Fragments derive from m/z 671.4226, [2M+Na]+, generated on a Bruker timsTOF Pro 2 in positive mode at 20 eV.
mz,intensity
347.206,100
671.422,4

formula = C16H28N4O3
fragments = 347.206 C16H28N4NaO3+
rdbe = 5
